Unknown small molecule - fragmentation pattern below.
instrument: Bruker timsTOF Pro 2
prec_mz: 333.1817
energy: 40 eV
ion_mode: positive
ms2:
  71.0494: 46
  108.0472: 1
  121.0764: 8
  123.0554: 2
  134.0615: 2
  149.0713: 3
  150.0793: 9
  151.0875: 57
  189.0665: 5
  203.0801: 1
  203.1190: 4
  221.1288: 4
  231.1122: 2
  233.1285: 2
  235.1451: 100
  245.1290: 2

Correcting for [M+H]+, the parent compound comes out at 333.1817 - 1.0073 = 332.1744 Da.
How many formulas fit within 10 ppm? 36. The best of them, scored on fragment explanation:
C18H24N2O4 +2.5 ppm, 97%
C12H25N6O3P +5.6 ppm, 96%
C11H21FN8O3 +7.1 ppm, 97%
C16H23F3N2O2 +9.8 ppm, 95%
Tied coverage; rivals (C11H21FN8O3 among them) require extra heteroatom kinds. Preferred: C18H24N2O4, +2.5 ppm, RDBE 8.
Assigned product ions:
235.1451 C13H19N2O2+, loss of C5H6O2
221.1288 C12H17N2O2+, loss of C6H8O2
189.0665 C10H9N2O2+, loss of C8H16O2
151.0875 C8H11N2O+, loss of C10H14O3
150.0793 C8H10N2O+, loss of C10H15O3
121.0764 C7H9N2+, loss of C11H16O4
71.0494 C4H7O+, loss of C14H18N2O3
For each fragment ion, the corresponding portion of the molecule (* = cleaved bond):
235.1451 *Nc1ccc2c(c1)N(C(=O)C(C)(C)C)CCO2
151.0875 *Nc1ccc2c(c1)N(*)CCO2
150.0793 *Nc1ccc2c(c1)N(*)CCO2
71.0494 *C1CCCO1
Spectrum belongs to N-[4-(2,2-dimethylpropanoyl)-3,4-dihydro-2H-1,4-benzoxazin-6-yl]oxolane-2-carboxamide (C18H24N2O4); structure given as CC(C)(C)C(=O)N1CCOc2ccc(NC(=O)C3CCCO3)cc21.
